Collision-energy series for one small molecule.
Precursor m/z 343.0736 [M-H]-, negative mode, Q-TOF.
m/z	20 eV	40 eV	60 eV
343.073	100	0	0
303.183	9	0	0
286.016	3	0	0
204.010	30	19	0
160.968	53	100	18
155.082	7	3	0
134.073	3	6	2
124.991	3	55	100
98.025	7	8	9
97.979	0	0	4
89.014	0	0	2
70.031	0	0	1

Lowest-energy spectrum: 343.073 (C14H17Cl2N4O2-) on top. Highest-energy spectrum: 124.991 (C5H2ClN2-) on top.
fragments	204.010 C7H8Cl2N3-; 160.968 C5H3Cl2N2-; 124.991 C5H2ClN2-
formula	C14H18Cl2N4O2
smiles	CCN1CC(C(=O)NCCNc2ncc(Cl)cc2Cl)CC1=O
